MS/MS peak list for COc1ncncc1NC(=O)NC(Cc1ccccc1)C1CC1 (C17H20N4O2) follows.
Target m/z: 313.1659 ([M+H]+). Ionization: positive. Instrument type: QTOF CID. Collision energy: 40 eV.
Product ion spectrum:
Tall (>30%)	126.067 [C5H8N3O+], 152.046 [C6H6N3O2+]
Medium (5-30%)	91.055 [C7H7+], 98.072 [C4H8N3+], 99.056, 111.019
Short (<5%)	71.061, 85.040
